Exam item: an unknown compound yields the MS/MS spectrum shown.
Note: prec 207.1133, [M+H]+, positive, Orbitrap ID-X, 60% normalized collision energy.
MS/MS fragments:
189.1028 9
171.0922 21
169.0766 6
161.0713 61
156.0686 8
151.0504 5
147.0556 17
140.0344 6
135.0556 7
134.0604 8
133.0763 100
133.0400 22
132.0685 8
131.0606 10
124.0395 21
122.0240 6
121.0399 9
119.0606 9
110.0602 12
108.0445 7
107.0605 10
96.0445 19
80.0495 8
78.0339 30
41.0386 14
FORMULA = C11H14N2O2
SMILES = O=C(O)c1cccnc1N1CCCCC1
NAME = 2-Piperidinonicotinic acid
